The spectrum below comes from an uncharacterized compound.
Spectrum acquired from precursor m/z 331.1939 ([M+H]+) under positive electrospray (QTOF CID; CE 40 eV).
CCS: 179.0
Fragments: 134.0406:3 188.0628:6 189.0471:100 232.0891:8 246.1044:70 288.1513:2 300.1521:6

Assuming [M+H]+, subtracting the adduct gives 331.1939 - 1.0073 = 330.1866 Da for the neutral.
formula_candidates=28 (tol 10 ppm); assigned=C18H23FN4O; error=+3.1 ppm; rdbe=9
The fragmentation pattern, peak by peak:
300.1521 C17H19FN3O+, loss of methylamine (CH5N)
246.1044 C13H13FN3O+, loss of C5H11N
232.0891 C12H11FN3O+, loss of C6H13N
189.0471 C10H6FN2O+, loss of C8H18N2
188.0628 C10H7FN3+, loss of C8H17NO
We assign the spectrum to 4-[1-(2-fluorophenyl)-1H-pyrazole-3-carbonyl]-1-methyl-2-(propan-2-yl)piperazine, formula C18H23FN4O, SMILES N1(C(=O)c2ccn(-c3ccccc3F)n2)CCN(C)C(C(C)C)C1.
